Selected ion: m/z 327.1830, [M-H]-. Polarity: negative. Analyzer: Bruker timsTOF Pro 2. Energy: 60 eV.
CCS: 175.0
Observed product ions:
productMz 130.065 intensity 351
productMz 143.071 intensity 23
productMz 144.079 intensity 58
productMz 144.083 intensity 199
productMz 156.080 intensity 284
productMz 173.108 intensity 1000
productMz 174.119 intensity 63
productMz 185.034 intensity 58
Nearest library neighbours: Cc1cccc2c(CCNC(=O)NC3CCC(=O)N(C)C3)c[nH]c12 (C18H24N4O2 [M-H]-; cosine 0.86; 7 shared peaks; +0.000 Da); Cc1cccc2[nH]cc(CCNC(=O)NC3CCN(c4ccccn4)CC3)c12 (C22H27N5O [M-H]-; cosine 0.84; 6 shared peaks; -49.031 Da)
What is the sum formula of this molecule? C18H24N4O2
Product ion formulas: 174.119 C11H14N2-, 173.108 C11H13N2-, 144.083 C10H10N-, 144.079 C5H10N3O2-, 130.065 C9H8N-
Loss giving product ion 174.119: C7H9N2O2
Compound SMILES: CC(=O)N1CCC(NC(=O)NCCc2c[nH]c3cc(C)ccc23)C1
Which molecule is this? 3-[(3R)-1-acetylpyrrolidin-3-yl]-1-[2-(6-methyl-1H-indol-3-yl)ethyl]urea
